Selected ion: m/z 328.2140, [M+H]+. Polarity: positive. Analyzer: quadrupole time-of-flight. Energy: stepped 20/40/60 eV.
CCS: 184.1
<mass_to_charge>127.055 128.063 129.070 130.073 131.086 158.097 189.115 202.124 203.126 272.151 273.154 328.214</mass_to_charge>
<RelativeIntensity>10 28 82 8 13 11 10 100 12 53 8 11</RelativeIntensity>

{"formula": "C18H25N5O", "fragments": "272.151 C14H18N5O+, 202.124 C13H16NO+, 129.070 C10H9+", "smiles": "C1N(Cc2nnnn2C(C)(C)C)CCOC12CCc1ccccc12"}
